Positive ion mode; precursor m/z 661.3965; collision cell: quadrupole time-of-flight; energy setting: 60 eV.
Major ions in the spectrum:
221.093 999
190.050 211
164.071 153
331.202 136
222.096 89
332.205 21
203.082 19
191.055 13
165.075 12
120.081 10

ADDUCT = [2M+H]+
NEUTRAL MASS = 330.1943
FORMULA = C19H26N2O3
FRAGMENTS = 221.093 C11H13N2O3+, 190.050 C10H8NO3+, 164.071 C9H10NO2+
SMILES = CN(C(=O)c1ccc(N2CCOC2=O)cc1)C1CCCCCCC1
NAME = N-cyclooctyl-N-methyl-4-(2-oxo-1,3-oxazolidin-3-yl)benzamide
